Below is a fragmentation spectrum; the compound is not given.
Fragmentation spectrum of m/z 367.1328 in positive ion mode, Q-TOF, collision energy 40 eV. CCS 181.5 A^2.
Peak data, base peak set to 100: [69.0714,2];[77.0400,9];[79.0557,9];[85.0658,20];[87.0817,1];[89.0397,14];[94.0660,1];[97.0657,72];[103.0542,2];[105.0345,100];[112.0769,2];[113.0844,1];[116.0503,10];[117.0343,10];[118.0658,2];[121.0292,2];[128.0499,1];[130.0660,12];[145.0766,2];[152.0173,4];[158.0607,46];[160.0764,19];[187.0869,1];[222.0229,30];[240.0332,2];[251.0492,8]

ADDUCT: [M+H]+
FORMULA: C17H22N2O5S
SMILES: COCC1(CNS(=O)(=O)c2nc(C)oc2-c2ccccc2)CCCO1
